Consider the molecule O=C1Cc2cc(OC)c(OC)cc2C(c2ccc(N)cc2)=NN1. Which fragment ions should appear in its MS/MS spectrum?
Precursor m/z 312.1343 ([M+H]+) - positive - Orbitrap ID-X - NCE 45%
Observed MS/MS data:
strong (>30%): 176.0711 [C10H10NO2+] 191.0820 [C10H11N2O2+] 253.0981 [C15H13N2O2+] 268.1094 [C15H14N3O2+] 312.1357 [C17H18N3O3+]
medium (5-30%): 93.0572 [C6H7N+] 94.0650 [C6H8N+] 107.0603 108.0682 109.0760 119.0604 [C7H7N2+] 120.0444 147.0554 [C8H7N2O+] 151.0755 [C9H11O2+] 224.0956 [C14H12N2O+] 225.1031 [C14H13N2O+] 252.0902 [C15H12N2O2+] 267.1131 [C16H15N2O2+] 284.1405 [C16H18N3O2+] 296.1046 [C16H14N3O3+]
